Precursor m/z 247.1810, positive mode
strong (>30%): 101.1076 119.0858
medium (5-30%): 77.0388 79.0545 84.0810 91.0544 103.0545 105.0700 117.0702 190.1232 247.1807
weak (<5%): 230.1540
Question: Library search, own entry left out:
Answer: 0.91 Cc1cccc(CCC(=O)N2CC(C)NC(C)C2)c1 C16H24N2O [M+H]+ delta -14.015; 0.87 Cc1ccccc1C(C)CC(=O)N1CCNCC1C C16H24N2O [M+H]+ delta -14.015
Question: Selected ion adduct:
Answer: [M+H]+
Question: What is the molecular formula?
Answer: C15H22N2O
Question: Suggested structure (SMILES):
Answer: C1CN(C(=O)CCc2cccc(C)c2)CC(C)N1
Question: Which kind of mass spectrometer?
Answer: Bruker timsTOF Pro 2
Question: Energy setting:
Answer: 20/40/60 eV combined
Question: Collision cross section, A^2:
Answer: 154.7
